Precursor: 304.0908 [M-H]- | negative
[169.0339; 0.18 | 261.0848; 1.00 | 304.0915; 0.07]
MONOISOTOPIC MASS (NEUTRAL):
305.0976
Formula:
C15H13F2N3O2
Fragment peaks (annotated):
261.0848 C14H11F2N2O-
Structure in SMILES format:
O=C(NCc1cccnc1)NC1COc2cc(F)cc(F)c21
Which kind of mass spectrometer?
Bruker timsTOF Pro 2
Collision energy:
20 eV
CCS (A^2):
165.9
